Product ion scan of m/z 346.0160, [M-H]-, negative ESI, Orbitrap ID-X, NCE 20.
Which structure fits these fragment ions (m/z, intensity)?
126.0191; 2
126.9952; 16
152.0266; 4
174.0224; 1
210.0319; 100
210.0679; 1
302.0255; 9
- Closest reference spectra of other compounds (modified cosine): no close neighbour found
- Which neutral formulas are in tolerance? C9H10ClF4N5OS (+0.6 ppm), C13H14ClNO6S (+0.7 ppm), C11H13N3O6S2 (-3.7 ppm), C12H9ClF3N5S (+3.9 ppm); 58 CHNOPSFCl formulas within 5 ppm
- Molecular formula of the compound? C13H14ClNO6S
- What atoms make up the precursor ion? C13H13ClNO6S-
- Annotate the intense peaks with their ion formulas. 302.0255 C12H13ClNO4S-, 210.0319 C10H9ClNO2-, 126.9952 C6H4ClO-
- Contained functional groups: carboxylic acid; amide; sulfone; benzene ring; aryl chloride
- Which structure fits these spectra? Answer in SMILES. O=C(O)C1CS(=O)(=O)CCN1C(=O)COc1ccccc1Cl
